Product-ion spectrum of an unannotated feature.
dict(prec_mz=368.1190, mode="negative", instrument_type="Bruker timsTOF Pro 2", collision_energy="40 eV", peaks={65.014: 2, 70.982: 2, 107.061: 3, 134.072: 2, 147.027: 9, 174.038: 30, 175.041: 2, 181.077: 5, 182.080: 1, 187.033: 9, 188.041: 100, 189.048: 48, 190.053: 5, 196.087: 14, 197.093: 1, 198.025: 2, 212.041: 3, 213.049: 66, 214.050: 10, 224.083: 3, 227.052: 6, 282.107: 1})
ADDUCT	[M-H]-
PRECURSOR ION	C18H18N5O2S-
FRAGMENTS	188.041 C10H8N2S-; 187.033 C10H7N2S-; 174.038 C10H8NS-; 107.061 C6H7N2-
FORMULA	C18H19N5O2S
RDBE	12
GROUPS	amide, benzene ring, thiazole
SMILES	Cc1ccc(-c2csc(NC(=O)c3cn(CC4(C)COC4)nn3)n2)cc1
NAME	1-[(3-methyloxetan-3-yl)methyl]-N-[4-(4-methylphenyl)-1,3-thiazol-2-yl]-1H-1,2,3-triazole-4-carboxamide
